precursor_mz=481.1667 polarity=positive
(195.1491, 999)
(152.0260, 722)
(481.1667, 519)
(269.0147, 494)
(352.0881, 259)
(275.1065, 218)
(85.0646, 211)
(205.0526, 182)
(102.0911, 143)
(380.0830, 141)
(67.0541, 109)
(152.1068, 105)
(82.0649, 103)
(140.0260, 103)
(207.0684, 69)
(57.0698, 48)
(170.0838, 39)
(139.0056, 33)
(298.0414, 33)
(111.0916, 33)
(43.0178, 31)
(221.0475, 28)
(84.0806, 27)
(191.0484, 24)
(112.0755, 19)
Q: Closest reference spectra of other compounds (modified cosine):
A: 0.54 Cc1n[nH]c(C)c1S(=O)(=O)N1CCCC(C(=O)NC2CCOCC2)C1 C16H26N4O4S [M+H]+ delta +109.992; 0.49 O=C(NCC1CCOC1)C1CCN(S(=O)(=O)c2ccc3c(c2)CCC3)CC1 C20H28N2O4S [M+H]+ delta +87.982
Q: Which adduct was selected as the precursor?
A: [M+H]+
Q: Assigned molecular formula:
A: C22H29ClN4O4S
Q: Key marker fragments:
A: 57.0698 = butyl cation
Q: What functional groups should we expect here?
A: amide; sulfonamide; benzene ring; piperidine; pyrazole; aryl chloride
Q: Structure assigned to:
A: 1-{[1-(4-CHLOROPHENYL)-3,5-DIMETHYL-1H-PYRAZOL-4-YL]SULFONYL}-N-[(OXOLAN-2-YL)METHYL]PIPERIDINE-4-CARBOXAMIDE
Q: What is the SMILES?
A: Cc1nn(-c2ccc(Cl)cc2)c(C)c1S(=O)(=O)N1CCC(C(=O)NCC2CCCO2)CC1
Q: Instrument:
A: Orbitrap ID-X
Q: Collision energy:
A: stepped or merged NCE 20/30/60
